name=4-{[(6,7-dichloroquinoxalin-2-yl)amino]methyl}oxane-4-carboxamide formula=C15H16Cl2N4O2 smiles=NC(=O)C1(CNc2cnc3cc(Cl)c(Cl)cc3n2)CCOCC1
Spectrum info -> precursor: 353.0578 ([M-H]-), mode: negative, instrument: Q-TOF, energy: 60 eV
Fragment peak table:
83.051(0.08) C5H7O-
98.062(0.41) C5H8NO-
108.046(0.68) C6H6NO-
110.061(0.54) C6H8NO-
126.056(0.51) C6H8NO2-
128.072(0.28) C6H10NO2-
140.030(0.04)
148.991(0.28)
176.000(0.07)
184.968(1.00)
211.979(0.87) C8H4Cl2N3-
225.996(0.05) C9H6Cl2N3-
278.026(0.02) C13H10Cl2N3-
